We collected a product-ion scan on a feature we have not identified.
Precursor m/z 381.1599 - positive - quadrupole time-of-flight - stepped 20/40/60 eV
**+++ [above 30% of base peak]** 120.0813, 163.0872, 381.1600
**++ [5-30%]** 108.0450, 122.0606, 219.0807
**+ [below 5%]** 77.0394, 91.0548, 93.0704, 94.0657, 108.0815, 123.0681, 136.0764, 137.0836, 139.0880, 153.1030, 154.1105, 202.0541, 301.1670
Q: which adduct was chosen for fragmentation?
[M+H]+
Give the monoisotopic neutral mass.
380.1518
Formula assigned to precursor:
C17H25N4O4S+
Top-ranked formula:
C17H24N4O4S
Which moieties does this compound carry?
amide; urea; pyridine
Which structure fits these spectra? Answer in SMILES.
CNC(=O)C1CCS(=O)(=O)C12CN(C(=O)NCc1cnc(C)cc1C)C2
